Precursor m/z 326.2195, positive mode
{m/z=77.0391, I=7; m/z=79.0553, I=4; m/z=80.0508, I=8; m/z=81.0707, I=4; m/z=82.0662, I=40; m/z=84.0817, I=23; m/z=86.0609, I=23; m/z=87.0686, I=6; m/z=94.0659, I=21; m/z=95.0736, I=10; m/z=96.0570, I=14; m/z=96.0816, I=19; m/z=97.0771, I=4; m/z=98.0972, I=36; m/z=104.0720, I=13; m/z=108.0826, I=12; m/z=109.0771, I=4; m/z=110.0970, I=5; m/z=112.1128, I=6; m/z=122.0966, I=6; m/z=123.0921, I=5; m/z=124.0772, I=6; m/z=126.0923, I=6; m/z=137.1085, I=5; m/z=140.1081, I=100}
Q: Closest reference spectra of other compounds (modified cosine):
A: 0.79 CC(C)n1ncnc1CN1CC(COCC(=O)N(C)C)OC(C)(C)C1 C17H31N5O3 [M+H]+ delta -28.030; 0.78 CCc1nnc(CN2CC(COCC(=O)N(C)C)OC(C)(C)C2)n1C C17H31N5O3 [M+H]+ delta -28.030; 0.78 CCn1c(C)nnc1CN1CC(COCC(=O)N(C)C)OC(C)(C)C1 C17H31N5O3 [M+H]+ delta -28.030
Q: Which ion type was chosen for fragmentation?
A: [M+H]+
Q: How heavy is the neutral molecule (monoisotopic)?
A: 325.2114
Q: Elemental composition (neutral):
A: C15H27N5O3
Q: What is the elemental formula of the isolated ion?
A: C15H28N5O3+
Q: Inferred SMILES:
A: CN(C)C(=O)COCC1CN(Cc2cnnn2C)CC(C)(C)O1
Q: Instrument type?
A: Bruker timsTOF Pro 2
Q: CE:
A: 60 eV
Q: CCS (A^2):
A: 174.0
